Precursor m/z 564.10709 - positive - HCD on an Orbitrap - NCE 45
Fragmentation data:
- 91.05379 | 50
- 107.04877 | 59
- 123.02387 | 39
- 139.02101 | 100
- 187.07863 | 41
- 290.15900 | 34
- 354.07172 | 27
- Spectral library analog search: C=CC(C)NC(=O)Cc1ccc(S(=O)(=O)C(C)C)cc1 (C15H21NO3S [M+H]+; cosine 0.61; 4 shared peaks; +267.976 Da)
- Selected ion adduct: [M+H]+
- Formula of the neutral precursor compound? C25H20F7NO4S
- Does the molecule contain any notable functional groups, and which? amide; sulfone; alcohol; benzene ring; trifluoromethyl; aryl fluoride
- SMILES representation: CCS(=O)(=O)c1ccc(CC(=O)Nc2ccc(-c3ccc(C(O)(C(F)(F)F)C(F)(F)F)cc3F)cc2)cc1
